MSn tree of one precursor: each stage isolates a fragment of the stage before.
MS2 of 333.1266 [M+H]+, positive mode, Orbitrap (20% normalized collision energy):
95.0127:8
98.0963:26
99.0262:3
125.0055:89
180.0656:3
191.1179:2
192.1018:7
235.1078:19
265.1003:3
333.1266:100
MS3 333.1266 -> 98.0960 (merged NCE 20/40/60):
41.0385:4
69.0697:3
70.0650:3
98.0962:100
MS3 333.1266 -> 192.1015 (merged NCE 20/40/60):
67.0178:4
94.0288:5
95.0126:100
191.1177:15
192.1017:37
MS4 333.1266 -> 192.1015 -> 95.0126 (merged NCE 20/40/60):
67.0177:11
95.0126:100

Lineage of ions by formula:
C17H21N2O3S+ -(C11H9NO3S)-> C6H12N+
C17H21N2O3S+ -(C6H7NOS)-> C11H14NO2+ -(C6H11N)-> C5H3O2+
Identify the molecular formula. C17H20N2O3S. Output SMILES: Cc1csc(C(=O)NCC2CCN(C(=O)c3ccoc3)CC2)c1.
